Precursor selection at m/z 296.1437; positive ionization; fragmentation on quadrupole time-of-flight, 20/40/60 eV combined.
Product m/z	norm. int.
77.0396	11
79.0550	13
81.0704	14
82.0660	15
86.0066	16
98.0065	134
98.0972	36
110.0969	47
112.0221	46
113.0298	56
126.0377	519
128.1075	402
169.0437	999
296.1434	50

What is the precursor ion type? [M+H]+
Which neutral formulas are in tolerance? C14H21N3O2S (+3.3 ppm), C6H17F4N7O2 (-5.3 ppm), C11H19F2N3O4 (+7.0 ppm), C9H19F2N7S (-9.0 ppm); 23 CHNOPSFCl formulas within 10 ppm
Molecular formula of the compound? C14H21N3O2S
MS2 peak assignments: 169.0437 C7H9N2OS+, 128.1075 C7H14NO+, 126.0377 C6H8NS+
Moieties: urea, piperidine, thiazole
Annotation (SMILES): CC(CNC(=O)N1CCC2(CCO2)CC1)c1nccs1
Exam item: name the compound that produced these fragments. N-[2-(1,3-thiazol-2-yl)propyl]-1-oxa-7-azaspiro[3.5]nonane-7-carboxamide
